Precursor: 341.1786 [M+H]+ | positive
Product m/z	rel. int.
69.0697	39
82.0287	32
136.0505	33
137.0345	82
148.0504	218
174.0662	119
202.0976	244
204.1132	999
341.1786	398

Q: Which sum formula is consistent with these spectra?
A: C16H22F2N4O2
Q: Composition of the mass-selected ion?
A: C16H23F2N4O2+
Q: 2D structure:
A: O=C(Nc1ccc(N2CCCCC2)nc1)N1CCOCC(F)(F)C1
Q: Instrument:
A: Orbitrap ID-X, MSn scans merged into one pseudo-MS2
Q: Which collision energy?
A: stepped or merged NCE 20/40/45/60
